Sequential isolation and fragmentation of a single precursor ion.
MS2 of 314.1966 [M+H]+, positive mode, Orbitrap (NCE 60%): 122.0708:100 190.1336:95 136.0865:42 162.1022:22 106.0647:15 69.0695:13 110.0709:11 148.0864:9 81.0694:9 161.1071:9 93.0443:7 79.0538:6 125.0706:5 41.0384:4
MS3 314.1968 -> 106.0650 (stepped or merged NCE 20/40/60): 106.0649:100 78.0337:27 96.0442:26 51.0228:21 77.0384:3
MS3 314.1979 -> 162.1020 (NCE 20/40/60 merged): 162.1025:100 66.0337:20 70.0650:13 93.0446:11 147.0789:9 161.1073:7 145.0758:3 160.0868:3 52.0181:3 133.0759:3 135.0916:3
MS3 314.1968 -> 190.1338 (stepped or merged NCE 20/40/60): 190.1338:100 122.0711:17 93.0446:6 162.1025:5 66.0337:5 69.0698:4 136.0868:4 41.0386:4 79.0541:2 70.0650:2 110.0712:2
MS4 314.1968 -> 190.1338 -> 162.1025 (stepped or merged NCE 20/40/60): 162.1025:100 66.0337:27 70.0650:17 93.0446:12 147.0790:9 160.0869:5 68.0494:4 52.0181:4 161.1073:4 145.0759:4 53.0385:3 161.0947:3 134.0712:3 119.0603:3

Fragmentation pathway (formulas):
C17H24N5O+ -(C8H12N2O)-> C9H12N3+
C17H24N5O+ -(C6H8N2O)-> C11H16N3+ -(C2H4)-> C9H12N3+
Formula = C17H23N5O
Smiles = Cc1cc(N2CCC(COc3ncnc(C)c3C)CC2)ncn1
